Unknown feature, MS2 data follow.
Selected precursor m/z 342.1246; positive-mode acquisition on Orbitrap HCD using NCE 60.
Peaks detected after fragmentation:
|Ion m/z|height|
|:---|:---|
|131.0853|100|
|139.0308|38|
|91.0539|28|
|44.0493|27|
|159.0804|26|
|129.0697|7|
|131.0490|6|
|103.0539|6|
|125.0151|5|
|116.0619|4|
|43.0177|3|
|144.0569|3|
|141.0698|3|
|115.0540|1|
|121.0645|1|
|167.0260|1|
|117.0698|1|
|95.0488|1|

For [M+H]+ the neutral molecule weighs 342.1246 - 1.0073 = 341.1173.
Accurate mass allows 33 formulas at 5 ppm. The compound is C20H20ClNO2 (-2.7 ppm, 11 rings plus double bonds).
Going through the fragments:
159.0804 C11H11O+, loss of C9H10ClNO
139.0308 C8H8Cl+, loss of C12H13NO2
131.0853 C10H11+, loss of C10H10ClNO2
131.0490 C9H7O+, loss of C11H14ClNO
129.0697 C10H9+, loss of C10H12ClNO2
125.0151 C7H6Cl+, loss of C13H15NO2; chlorobenzyl
103.0539 C8H7+, loss of C12H14ClNO2
91.0539 C7H7+, loss of C13H14ClNO2; benzyl/tropylium
44.0493 C2H6N+, loss of C18H15ClO2
Observed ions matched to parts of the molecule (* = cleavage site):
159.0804 *C(C)Cc1cc2ccccc2o1
139.0308 *CCc1cccc(Cl)c1
131.0490 *Cc1cc2ccccc2o1
125.0151 *Cc1cccc(Cl)c1
Answer: C20H20ClNO2, CC(Cc1cc2ccccc2o1)NC(=O)CCc1cccc(Cl)c1
